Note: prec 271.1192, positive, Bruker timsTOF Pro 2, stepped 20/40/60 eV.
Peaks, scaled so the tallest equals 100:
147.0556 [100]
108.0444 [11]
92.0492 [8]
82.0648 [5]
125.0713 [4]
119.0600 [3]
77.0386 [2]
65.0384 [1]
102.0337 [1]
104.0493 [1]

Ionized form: [M+H]+
Which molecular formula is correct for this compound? C14H14N4O2
In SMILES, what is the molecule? Cn1ccc(C(=O)NCc2ccc3[nH]c(=O)[nH]c3c2)c1
